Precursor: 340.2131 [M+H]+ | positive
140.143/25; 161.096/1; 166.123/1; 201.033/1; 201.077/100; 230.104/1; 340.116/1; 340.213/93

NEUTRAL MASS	339.2059
FORMULA	C19H25N5O
PRECURSOR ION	C19H26N5O+
FRAGMENTS	201.077 C10H9N4O+; 140.143 C9H18N+
SMILES	CC1CCN(C(=O)Nc2cnn(Cc3ccccn3)c2)CC12CCC2
INSTRUMENT	Orbitrap ID-X
COLLISION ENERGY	NCE 20
